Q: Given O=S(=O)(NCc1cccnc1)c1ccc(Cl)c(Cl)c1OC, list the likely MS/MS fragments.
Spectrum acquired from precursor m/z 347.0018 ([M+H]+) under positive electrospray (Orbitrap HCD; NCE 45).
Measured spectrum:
# Strong [30-100%]
79.041 [C5H5N+], 107.060 [C6H7N2+], 108.068 [C6H8N2+]
# Medium [5-30%]
80.049 [C5H6N+], 92.049 [C6H6N+], 111.031, 347.001 [C13H13Cl2N2O3S+]
# Weak [0-5%]
93.057 [C6H7N+], 238.933 [C7H5Cl2O3S+]
